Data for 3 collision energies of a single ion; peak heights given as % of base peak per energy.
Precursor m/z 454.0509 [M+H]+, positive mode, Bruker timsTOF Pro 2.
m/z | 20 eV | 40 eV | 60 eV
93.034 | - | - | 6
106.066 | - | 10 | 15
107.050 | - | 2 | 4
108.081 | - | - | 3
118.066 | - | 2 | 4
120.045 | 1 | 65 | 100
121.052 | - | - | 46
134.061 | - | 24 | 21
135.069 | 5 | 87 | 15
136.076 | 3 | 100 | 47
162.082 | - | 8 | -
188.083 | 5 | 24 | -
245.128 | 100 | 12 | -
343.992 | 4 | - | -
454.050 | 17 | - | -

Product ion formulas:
136.076 C8H10NO+; 134.061 C8H8NO+; 120.045 C7H6NO+; 106.066 C7H8N+
Molecular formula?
C18H17Cl2N5O3S
Annotation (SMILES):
COc1ccccc1N(Cc1nnnn1C1CC1)S(=O)(=O)c1cc(Cl)ccc1Cl
